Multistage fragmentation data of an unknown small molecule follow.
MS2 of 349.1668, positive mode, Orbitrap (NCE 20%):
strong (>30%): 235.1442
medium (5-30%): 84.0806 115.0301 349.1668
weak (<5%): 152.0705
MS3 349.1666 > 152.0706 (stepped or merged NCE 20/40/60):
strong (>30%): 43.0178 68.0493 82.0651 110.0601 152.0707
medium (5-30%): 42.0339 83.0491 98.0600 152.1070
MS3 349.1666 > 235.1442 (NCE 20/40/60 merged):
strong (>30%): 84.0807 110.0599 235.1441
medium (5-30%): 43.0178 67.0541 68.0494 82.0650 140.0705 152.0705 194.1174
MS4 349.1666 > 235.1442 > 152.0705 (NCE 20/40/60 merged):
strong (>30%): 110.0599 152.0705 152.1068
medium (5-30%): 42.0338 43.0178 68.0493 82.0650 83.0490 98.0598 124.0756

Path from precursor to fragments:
C17H22FN4O3+ -(C9H12FN3O)-> C8H10NO2+
C17H22FN4O3+ -(C4H3FN2O)-> C13H19N2O2+ -(C5H9N)-> C8H10NO2+
Question: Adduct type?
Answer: [M+H]+
Question: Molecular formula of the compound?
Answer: C17H21FN4O3
Question: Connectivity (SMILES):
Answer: Cc1noc(C)c1CCC(=O)N1CCC(Oc2ncc(F)cn2)CC1
